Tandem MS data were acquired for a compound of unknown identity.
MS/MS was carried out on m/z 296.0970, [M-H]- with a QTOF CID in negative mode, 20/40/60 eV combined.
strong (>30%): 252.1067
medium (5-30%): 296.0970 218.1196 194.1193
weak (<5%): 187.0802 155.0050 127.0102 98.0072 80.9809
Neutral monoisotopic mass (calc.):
297.1035
Neutral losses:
CO2 (carbon dioxide) to 252.1067
Empirical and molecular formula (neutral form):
C14H19NO4S
Anyone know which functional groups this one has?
carboxylic acid; amide; thiophene
SMILES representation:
CC1CCCCC1OCC(=O)Nc1cc(C(=O)O)cs1
